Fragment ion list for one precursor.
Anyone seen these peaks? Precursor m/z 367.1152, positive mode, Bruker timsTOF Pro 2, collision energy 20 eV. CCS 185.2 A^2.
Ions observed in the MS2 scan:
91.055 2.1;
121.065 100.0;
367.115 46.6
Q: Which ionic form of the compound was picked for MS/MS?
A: [M+H]+
Q: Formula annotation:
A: C17H22N2O3S2
Q: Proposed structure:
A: CCN(CC)S(=O)(=O)c1ccc(SCc2cccc(OC)c2)nc1
